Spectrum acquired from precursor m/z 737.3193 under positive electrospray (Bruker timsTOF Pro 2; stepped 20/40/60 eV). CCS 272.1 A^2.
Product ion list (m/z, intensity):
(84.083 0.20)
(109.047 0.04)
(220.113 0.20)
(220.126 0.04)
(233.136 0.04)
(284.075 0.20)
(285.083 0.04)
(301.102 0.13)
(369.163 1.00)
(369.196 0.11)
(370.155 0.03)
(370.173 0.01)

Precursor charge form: [2M+H]+. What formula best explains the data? C18H25FN2O3S. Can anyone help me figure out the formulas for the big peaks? 301.102 C13H18FN2O3S+; 284.075 C13H15FNO3S+; 220.113 C13H15FNO+. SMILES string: c1cc(F)ccc1CC(=O)N1CCCC(S(=O)(=O)NC2CCCC2)C1. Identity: N-cyclopentyl-1-[2-(4-fluorophenyl)acetyl]piperidine-3-sulfonamide.
